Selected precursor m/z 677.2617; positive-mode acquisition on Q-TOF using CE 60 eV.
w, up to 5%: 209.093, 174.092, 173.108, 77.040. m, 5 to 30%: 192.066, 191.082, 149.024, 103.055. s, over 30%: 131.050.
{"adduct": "[2M+H]+", "formula": "C19H18N2O4", "fragments": "149.024 C8H5O3+, 131.050 C9H7O+, 103.055 C8H7+", "groups": "carboxylic acid; amide; lactam; benzene ring", "smiles": "O=C1CC(c2ccccc2)N(C(=O)c2ccc(C(=O)O)cc2)CCN1"}
